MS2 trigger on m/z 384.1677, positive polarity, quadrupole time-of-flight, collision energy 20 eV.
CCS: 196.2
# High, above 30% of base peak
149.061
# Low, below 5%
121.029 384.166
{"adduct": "[M+H]+", "candidate_formulas": "C20H17N9 (-0.7 ppm), C18H26ClN3O4 (-2.0 ppm), C19H21N5O4 (+2.8 ppm), C11H22F5N5O4 (+3.2 ppm), C11H26ClN9O2S (-3.8 ppm); 80 CHNOPSFCl formulas within 10 ppm", "formula": "C19H21N5O4", "precursor_ion": "C19H22N5O4+", "fragments": "149.061 C9H9O2+; 121.029 C7H5O2+", "rdbe": "12", "smiles": "CCOc1ccc(C(=O)N2CCOCC2c2noc(-c3cnn(C)c3)n2)cc1"}
